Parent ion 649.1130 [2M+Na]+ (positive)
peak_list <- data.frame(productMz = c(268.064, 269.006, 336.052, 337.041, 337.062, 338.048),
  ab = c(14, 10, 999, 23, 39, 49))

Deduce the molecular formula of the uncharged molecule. C13H15NO6S
Label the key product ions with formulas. 336.052 C13H15NNaO6S+
Instrument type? Bruker timsTOF Pro 2
CE: 40 eV
CCS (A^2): 236.5
